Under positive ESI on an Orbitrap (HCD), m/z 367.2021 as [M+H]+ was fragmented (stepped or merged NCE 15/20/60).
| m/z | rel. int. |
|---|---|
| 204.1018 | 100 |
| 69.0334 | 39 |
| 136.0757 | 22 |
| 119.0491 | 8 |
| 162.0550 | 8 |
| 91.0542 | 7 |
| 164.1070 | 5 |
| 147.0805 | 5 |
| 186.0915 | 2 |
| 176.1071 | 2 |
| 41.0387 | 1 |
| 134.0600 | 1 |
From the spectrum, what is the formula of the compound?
C22H26N2O3
Structure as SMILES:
CCC1Oc2cc(C(C)NCCc3ccc4c(c3)CCO4)ccc2NC1=O
